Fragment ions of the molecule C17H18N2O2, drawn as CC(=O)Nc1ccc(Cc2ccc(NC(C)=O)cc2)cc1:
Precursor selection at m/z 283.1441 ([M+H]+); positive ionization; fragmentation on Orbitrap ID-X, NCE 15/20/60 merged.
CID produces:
strong (>30%): 106.065 [C7H8N+] 148.076 [C9H10NO+]
medium (5-30%): 241.134 [C15H17N2O+] 283.145 [C17H19N2O2+]
